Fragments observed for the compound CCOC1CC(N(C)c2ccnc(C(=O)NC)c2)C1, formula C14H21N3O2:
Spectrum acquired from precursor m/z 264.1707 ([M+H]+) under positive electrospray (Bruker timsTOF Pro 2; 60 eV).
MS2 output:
HIGH (>30%): 133.0773 [C8H9N2+] / 132.0684 [C8H8N2+] / 118.0540 [C7H6N2+] / 107.0607 [C6H7N2+] / 106.0657 / 77.0396 | MID (5-30%): 131.0611 [C8H7N2+] / 117.0582 [C8H7N+] / 105.0575 [C7H7N+] / 104.0511 [C7H6N+] / 93.0586 [C6H7N+] / 92.0497 [C6H6N+] / 92.0383 [C5H4N2+] / 91.0421 [C6H5N+] / 80.0503 [C5H6N+] / 79.0553 [C6H7+]
